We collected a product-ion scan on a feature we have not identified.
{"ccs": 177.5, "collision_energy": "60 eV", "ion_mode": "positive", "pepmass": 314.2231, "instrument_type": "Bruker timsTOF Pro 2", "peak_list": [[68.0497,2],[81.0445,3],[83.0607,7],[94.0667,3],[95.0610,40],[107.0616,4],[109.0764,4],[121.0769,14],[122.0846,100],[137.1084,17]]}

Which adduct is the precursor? [M+H]+. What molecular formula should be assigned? C19H27N3O. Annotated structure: CC(C)(C)c1n[nH]cc1CNCC1CCOC1c1ccccc1.
